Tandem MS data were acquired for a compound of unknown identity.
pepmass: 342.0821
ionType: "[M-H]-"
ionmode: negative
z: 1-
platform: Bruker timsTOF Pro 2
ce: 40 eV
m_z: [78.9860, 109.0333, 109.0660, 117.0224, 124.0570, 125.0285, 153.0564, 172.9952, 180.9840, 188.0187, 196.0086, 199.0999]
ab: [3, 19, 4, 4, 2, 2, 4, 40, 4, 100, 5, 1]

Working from [M-H]-: M = 342.0821 + 1.0073 = 343.0894 Da.
Taking C15H18FNO5S from the 80 candidates at 10 ppm (+1.2 ppm error, RDBE 7).
Consistent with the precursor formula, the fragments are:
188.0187 C7H7FNO2S-, loss of C8H10O3
180.9840 C7H3NO3S-, loss of C8H14FO2
172.9952 C6H4FNO2S-, loss of C9H13O3
117.0224 C7H3NO-, loss of C8H14FO4S
109.0660 C7H9O-, loss of C8H8FNO4S
78.9860 CH3O2S-, loss of C14H14FNO3
Possible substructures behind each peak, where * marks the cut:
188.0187 *Nc1cc(S(C)(=O)=O)ccc1F
172.9952 *Nc1cc(S(*)(=O)=O)ccc1F
78.9860 *S(C)(=O)=O
Final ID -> CS(=O)(=O)c1ccc(F)c(NC(=O)CC2(C(=O)O)CCCC2)c1 | C15H18FNO5S
